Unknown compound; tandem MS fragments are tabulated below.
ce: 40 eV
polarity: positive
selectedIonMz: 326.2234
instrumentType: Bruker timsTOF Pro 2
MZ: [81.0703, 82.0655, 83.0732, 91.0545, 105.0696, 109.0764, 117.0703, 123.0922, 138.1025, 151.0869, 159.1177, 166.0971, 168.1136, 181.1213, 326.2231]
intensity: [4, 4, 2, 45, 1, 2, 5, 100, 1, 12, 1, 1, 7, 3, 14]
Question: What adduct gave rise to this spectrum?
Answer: [M+H]+
Question: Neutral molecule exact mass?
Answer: 325.2154
Question: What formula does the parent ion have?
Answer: C20H28N3O+
Question: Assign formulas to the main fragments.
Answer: 151.0869 C8H11N2O+, 123.0922 C7H11N2+, 91.0545 C7H7+
Question: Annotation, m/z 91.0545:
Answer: C7H7+
Question: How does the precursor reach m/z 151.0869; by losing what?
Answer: C12H17N
Question: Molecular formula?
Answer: C20H27N3O
Question: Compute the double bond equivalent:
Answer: 9
Question: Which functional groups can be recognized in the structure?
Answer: amide, benzene ring, pyrazole
Question: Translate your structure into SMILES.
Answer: Cc1nn(C)c(C)c1CC(=O)NCC1(c2ccccc2)CCCC1
